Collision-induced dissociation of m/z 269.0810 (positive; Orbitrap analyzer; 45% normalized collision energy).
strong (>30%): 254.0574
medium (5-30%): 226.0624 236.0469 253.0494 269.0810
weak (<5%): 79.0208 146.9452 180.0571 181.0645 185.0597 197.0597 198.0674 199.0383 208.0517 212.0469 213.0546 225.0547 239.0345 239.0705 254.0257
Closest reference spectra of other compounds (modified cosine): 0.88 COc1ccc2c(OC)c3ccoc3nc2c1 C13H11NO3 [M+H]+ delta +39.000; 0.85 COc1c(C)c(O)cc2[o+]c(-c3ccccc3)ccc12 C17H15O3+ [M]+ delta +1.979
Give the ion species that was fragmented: [M+H]+
Possible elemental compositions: C16H12O4 (+0.6 ppm), C9H12N6O2S (-1.9 ppm), C7H6F2N10 (-2.9 ppm), C8H16N2O6S (+3.0 ppm), C17H8N4 (-4.4 ppm); 16 CHNOPSFCl formulas within 5 ppm
Chemical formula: C16H12O4
What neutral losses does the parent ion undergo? CH3 (a methyl radical) to 254.0574
Compound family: Anthracenes
Any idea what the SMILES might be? c1(C)c(O)cc2c(c1OC)C(=O)c1ccccc1C2=O
Identify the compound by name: Rubiadin 1-methyl ether
Where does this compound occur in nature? Morinda lucida, Morinda citrifolia, Gynochthodes officinalis, Prismatomeris tetrandra and 7 more
